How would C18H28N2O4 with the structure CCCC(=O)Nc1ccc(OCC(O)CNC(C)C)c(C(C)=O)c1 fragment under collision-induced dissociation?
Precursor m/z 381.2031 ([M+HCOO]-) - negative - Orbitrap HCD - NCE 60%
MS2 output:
strong (>30%): 44.9977 176.0348
medium (5-30%): 134.0243 175.0760
weak (<5%): 149.0478
